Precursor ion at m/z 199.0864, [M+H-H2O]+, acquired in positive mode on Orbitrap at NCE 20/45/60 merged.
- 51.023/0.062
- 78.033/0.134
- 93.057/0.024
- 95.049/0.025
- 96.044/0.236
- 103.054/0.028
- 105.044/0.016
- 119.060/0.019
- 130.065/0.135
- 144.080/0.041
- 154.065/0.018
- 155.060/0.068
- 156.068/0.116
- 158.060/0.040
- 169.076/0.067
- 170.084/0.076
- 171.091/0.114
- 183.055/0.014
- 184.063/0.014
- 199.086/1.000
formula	C12H12N2O2
smiles	Cc1cc(C(=O)O)c(C)n1-c1ccccn1
